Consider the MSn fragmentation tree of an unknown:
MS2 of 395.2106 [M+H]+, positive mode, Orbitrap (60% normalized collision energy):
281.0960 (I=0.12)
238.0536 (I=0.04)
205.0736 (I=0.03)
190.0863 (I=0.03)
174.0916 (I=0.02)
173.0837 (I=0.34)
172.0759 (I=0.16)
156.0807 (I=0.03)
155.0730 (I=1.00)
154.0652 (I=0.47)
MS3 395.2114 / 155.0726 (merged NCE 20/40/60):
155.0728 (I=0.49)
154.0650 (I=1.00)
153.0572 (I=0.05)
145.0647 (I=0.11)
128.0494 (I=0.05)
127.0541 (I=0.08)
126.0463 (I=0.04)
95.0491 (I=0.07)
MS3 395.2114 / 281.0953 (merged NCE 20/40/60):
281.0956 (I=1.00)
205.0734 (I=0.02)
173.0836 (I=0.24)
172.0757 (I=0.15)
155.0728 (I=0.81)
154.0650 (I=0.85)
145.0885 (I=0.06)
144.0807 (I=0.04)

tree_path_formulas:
C19H31N4O3S+, minus C6H14N2 gives C13H17N2O3S+
- Formula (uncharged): C19H30N4O3S
- Can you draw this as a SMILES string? CNC1CCCN(C(=O)c2cc(S(=O)(=O)N(C)C)ccc2N2CCCC2)C1
